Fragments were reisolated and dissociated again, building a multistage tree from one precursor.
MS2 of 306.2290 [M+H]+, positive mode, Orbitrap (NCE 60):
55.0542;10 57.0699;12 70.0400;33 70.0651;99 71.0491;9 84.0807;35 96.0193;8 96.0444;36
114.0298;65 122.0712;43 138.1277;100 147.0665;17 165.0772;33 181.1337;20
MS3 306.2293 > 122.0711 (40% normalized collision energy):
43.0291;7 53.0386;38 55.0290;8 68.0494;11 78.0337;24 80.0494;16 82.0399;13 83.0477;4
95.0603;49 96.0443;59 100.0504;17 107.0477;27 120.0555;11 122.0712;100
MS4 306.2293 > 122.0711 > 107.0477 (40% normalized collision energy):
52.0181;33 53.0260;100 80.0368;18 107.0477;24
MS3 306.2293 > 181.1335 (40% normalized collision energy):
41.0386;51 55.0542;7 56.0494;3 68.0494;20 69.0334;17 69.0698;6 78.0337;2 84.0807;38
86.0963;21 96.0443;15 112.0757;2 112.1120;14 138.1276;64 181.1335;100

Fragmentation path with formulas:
C16H28N5O+ -(C10H20N2O)-> C6H8N3+ -(CH3)-> C5H5N3+
C16H28N5O+ -(C6H11N3)-> C10H17N2O+
- Determine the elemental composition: C16H27N5O
- Top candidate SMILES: C1C(NC(=O)c2ncn(C(C)(C)C)n2)CC1N1CCCCC1
